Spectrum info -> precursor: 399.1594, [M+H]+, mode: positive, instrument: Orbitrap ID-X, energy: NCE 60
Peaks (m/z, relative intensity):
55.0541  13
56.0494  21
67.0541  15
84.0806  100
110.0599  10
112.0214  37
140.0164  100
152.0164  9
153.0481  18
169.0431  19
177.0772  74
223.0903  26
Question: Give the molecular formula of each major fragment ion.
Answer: 223.0903 C11H15N2OS+; 177.0772 C8H9N4O+; 140.0164 C6H6NOS+; 112.0214 C5H6NS+; 84.0806 C5H10N+
Question: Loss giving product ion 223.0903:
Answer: C8H8N4O
Question: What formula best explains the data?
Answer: C19H22N6O2S
Question: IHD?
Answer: 12
Question: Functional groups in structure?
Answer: amide; piperidine; pyrazole; thiazole; pyrimidine
Question: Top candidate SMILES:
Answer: Cc1ncc(CC(=O)N2CCC(Oc3ncc(-c4cnn(C)c4)cn3)CC2)s1
